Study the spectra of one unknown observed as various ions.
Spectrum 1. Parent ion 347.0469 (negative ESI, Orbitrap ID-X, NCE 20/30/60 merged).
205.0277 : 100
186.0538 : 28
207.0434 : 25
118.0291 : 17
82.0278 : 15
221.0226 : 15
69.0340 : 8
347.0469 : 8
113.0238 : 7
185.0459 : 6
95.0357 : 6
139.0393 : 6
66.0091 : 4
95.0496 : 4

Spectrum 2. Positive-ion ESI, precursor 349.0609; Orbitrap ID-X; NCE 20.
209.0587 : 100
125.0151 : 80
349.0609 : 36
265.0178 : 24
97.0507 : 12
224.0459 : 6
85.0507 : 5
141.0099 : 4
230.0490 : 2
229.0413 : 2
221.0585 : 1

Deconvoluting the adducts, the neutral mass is 348.0542 from 347.0469 as [M-H]-; 348.0536 from 349.0609 as [M+H]+.
Q: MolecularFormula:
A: C16H14Cl2N4O
Q: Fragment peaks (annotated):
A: from the [M+H]+ precursor, 265.0178 C14H11Cl2O+; 224.0459 C9H9ClN4O+; 209.0587 C9H10ClN4+; 125.0151 C7H6Cl+; 97.0507 C3H5N4+
Q: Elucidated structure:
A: Clc1ccc(OCc2ccccc2Cl)c(CNc2ncn[nH]2)c1
